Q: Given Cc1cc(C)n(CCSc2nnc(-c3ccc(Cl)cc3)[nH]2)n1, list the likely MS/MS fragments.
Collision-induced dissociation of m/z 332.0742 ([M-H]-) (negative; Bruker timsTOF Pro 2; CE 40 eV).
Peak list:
95.0615; 0.61 (C5H7N2-)
135.9958; 0.02
178.0177; 0.21 (C8H5ClN3-)
180.9749; 0.11
208.9820; 0.06 (C8H4ClN3S-)
209.9898; 1.00 (C8H5ClN3S-)
236.0062; 0.24 (C10H7ClN3S-)
